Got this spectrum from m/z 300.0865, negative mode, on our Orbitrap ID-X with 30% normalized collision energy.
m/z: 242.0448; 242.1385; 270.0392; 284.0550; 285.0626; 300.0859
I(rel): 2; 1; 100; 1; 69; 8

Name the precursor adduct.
[M-H]-
Which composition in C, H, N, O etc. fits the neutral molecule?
C16H15NO5
Deduce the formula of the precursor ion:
C16H14NO5-
Any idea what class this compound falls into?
Quinolines and derivatives / Benzoquinolines
Biosynthetic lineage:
Alkaloids / Anthranilic acid alkaloids / Acridone alkaloids
Proposed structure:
COc1cc2c(c(O)c1OC)c(=O)c1cccc(O)c1n2C
Compound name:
1,5-dihydroxy-2,3-dimethoxy-10-methyl-9-acridone
Which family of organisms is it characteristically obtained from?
Rutaceae
